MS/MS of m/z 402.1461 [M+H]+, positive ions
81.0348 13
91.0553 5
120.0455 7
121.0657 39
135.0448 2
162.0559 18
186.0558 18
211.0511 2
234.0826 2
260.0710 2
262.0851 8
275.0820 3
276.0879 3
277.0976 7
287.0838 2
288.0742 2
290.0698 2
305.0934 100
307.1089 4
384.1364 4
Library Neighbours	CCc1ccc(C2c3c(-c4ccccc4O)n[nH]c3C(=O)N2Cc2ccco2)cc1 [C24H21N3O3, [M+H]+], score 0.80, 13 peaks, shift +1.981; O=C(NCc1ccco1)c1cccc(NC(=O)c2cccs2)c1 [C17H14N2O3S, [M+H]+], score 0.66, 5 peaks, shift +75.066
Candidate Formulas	C23H19N3O4 (+3.2 ppm), C15H29ClNO7P (+4.5 ppm), C28H19NO2 (-6.9 ppm); 140 CHNOPSFCl formulas within 10 ppm
Formula	C23H19N3O4
Fragments	305.0934 C18H13N2O3+; 277.0976 C17H13N2O2+; 262.0851 C17H12NO2+; 162.0559 C9H8NO2+; 121.0657 C8H9O+; 120.0455 C7H6NO+; 91.0553 C7H7+; 81.0348 C5H5O+
Name	5-[(furan-2-yl)methyl]-3-(2-hydroxyphenyl)-4-(3-methoxyphenyl)-1H,4H,5H,6H-pyrrolo[3,4-c]pyrazol-6-one
Smiles	COc1cccc(C2c3c(-c4ccccc4O)n[nH]c3C(=O)N2Cc2ccco2)c1
Instrument	Bruker timsTOF Pro 2
Collision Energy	40 eV
Ccs	194.6
